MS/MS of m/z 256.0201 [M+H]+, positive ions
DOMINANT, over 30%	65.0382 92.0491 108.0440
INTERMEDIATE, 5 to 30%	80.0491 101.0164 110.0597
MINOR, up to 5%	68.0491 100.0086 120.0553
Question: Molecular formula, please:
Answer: C9H9N3O2S2
Question: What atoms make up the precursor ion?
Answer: C9H10N3O2S2+
Question: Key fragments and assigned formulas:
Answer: 101.0164 C3H5N2S+; 92.0491 C6H6N+
Question: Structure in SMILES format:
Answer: Nc1ccc(S(=O)(=O)Nc2nccs2)cc1
Question: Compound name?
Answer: sulfathiazole
Question: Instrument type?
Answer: Orbitrap ID-X
Question: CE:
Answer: NCE 60
